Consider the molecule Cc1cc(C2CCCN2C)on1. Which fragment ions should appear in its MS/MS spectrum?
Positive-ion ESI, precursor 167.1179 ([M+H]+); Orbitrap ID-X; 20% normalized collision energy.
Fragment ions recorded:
44.0494=7 = C2H6N+
67.0540=19 = C5H7+
82.0285=11 = C4H4NO+
84.0806=77 = C5H10N+
95.0490=11 = C6H7O+
108.0806=8 = C7H10N+
124.0756=8 = C7H10NO+
167.1182=100 = C9H15N2O+
